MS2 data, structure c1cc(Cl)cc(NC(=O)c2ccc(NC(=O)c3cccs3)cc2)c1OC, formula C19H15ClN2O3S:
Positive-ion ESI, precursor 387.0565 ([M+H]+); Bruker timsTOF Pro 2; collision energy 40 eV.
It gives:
110.990=100 C5H3OS+
121.029=47
230.027=30 C12H8NO2S+
93.034=2 C6H5O+
